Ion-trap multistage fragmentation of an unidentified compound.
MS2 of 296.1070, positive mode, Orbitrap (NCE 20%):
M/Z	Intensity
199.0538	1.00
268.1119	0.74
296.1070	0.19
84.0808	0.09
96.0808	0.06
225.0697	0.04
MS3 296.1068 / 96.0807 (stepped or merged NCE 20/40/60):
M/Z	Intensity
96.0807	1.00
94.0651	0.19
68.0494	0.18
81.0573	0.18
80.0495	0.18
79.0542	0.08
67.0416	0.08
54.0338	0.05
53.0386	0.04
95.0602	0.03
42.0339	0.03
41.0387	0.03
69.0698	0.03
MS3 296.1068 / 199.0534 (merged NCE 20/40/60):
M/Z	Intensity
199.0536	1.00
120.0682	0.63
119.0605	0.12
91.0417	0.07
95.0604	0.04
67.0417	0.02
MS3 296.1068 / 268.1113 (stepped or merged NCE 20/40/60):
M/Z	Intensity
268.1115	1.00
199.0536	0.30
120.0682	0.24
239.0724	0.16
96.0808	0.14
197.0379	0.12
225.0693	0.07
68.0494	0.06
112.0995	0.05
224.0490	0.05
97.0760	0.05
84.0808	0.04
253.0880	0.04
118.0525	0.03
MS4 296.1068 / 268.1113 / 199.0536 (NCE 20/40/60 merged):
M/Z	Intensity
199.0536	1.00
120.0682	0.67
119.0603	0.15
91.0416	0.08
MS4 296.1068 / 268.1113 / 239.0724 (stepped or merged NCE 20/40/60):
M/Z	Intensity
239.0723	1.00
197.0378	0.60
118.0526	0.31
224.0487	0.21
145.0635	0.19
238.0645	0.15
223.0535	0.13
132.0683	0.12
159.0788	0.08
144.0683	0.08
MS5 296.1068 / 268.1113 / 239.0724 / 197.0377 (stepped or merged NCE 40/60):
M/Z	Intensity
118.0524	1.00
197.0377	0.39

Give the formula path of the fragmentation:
C13H18N3O3S+, minus C7H8N2O3S gives C6H10N+
C13H18N3O3S+, minus C5H7NO gives C8H11N2O2S+
C13H18N3O3S+, minus CO gives C12H18N3O2S+, minus C4H7N gives C8H11N2O2S+
C13H18N3O3S+, minus CO gives C12H18N3O2S+, minus C2H5 gives C10H13N3O2S+, minus C2H4N gives C8H9N2O2S+
How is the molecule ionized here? [M+H]+. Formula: C13H17N3O3S. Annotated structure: c1(S(C)(=O)=O)ccc(N2CCN(C3CC3)C(=O)C2)nc1. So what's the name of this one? 1-cyclopropyl-4-(5-methanesulfonylpyridin-2-yl)piperazin-2-one.
